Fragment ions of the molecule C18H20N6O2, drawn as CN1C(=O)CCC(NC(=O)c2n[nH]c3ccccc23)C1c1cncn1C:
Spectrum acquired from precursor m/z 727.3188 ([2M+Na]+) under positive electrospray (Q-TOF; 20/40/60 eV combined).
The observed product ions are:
160.1136	10
192.1145	5	C10H14N3O+
375.1541	100	C18H20N6NaO2+
